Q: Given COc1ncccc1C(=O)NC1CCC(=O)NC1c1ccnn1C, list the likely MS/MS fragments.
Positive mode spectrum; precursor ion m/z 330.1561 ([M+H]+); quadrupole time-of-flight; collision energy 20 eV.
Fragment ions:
136.040 100 C7H6NO2+
153.066 8 C7H9N2O2+
177.114 32 C9H13N4+
178.098 25 C9H12N3O+
248.103 5 C12H14N3O3+
295.120 7 C16H15N4O2+
313.131 5 C16H17N4O3+
330.157 14 C16H20N5O3+
Ion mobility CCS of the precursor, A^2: 179.7
